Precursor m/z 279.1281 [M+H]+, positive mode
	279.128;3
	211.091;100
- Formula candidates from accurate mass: C14H24Cl2O (+1.4 ppm), C13H24ClO2P (+2.1 ppm), C13H18N4OS (+2.5 ppm), C8H13F3N8 (-2.5 ppm), C15H16F2N2O (-8.1 ppm); 21 CHNOPSFCl formulas within 10 ppm
- Which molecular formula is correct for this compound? C13H18N4OS
- Annotated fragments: 211.091 C10H15N2OS+
- Please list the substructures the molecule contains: amide; imidazole; thiazole
- What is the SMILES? CC(C)c1nc(CC(=O)NCCn2ccnc2)cs1
- Instrument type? Bruker timsTOF Pro 2
- Collision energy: 20 eV
- Collision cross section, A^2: 163.9
